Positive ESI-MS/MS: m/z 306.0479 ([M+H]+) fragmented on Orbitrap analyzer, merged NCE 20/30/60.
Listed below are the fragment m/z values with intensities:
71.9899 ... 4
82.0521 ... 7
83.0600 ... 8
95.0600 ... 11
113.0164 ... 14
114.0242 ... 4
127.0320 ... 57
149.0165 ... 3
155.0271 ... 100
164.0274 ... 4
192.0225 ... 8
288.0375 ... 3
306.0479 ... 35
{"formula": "C12H11N5OS2", "groups": "amide; thioether; benzene ring; imidazole", "smiles": "Cn1ccnc1SCC(=O)Nc1cccc2nsnc12"}
